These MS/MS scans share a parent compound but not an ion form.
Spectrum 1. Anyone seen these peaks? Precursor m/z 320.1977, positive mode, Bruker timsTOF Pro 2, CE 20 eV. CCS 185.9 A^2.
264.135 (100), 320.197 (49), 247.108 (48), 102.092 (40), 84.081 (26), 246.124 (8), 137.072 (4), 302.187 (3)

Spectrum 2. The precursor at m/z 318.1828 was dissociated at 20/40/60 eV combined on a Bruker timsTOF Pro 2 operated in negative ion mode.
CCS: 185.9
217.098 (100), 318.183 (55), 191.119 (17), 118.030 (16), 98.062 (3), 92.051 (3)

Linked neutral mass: 319.1904 from 320.1977 as [M+H]+; 319.1901 from 318.1828 as [M-H]-
1. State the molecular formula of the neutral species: C17H25N3O3
2. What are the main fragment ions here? from the [M+H]+ precursor, 264.135 C13H18N3O3+; 247.108 C13H15N2O3+; 246.124 C13H16N3O2+; 102.092 C5H12NO+; 84.081 C5H10N+
3. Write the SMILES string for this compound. CC(C)(C)NC(=O)c1cccc(NC(=O)N2CCCC(O)C2)c1
4. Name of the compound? N-[3-(tert-butylcarbamoyl)phenyl]-3-hydroxypiperidine-1-carboxamide
